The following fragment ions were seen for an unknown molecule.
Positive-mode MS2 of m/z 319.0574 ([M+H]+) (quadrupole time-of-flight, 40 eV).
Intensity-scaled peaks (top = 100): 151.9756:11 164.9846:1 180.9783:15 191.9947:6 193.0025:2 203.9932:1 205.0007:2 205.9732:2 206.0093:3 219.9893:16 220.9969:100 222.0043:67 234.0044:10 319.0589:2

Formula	C15H14N2O2S2
Groups	amide; benzene ring; thiophene; thiazole
Smiles	Cc1nc2c(cc(OCC(=O)NC3CC3)c3ccsc32)s1
